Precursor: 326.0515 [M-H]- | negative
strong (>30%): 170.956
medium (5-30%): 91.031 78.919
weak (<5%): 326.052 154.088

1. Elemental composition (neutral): C13H18BrN3O2
2. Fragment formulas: 170.956 C5H4BrN2-; 91.031 C5H3N2-; 78.919 Br-
3. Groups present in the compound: alcohol, urea, pyridine, aryl bromide
4. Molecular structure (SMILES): O=C(NCC1(O)CCCCC1)Nc1ccncc1Br
5. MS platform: Bruker timsTOF Pro 2
6. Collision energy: stepped 20/40/60 eV
7. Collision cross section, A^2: 169.6
